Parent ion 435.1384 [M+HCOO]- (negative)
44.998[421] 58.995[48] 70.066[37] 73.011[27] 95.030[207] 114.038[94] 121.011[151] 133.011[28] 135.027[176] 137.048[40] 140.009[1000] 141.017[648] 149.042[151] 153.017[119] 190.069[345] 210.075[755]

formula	C20H23FN2O3S
smiles	COc1ccc(NC(=O)N2CCSC(c3ccccc3F)CC2)cc1OC
name	N-(3,4-dimethoxyphenyl)-7-(2-fluorophenyl)-1,4-thiazepane-4-carboxamide
instrument	Orbitrap ID-X
collision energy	NCE 60%
